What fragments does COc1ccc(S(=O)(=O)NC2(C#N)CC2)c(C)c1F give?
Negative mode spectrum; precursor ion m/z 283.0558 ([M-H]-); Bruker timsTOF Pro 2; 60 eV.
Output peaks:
strong (>30%): 89.0400 91.0555 104.0268 119.0499 124.0331
medium (5-30%): 87.0244 93.0352 117.0342 139.0575
weak (<5%): 73.0076 77.9662 109.0456 118.0424 162.0352
CCS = 158.0
